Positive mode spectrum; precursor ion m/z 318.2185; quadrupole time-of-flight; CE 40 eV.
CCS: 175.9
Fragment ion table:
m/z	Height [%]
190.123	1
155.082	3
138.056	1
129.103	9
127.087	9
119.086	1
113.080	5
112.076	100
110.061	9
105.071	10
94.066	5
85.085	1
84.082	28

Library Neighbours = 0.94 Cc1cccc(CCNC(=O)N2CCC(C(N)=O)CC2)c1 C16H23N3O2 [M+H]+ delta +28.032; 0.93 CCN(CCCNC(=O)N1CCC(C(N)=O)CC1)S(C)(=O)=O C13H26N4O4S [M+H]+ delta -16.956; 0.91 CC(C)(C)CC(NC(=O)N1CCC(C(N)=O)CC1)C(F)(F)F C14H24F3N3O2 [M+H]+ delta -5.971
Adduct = [M+H]+
Neutral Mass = 317.2103
Candidate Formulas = C18H27N3O2 (+2.8 ppm), C17H32ClNO2 (-2.9 ppm), C11H24FN9O (+7.7 ppm), C15H31N3O2S (-7.8 ppm), C23H27N (-9.9 ppm); 13 CHNOPSFCl formulas within 10 ppm
Formula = C18H27N3O2
Fragments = 129.103 C6H13N2O+, 127.087 C6H11N2O+, 112.076 C6H10NO+, 110.061 C6H8NO+, 84.082 C5H10N+
Smiles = NC(=O)C1CCN(C(=O)NCC(C)(C)c2cccc(C)c2)CC1
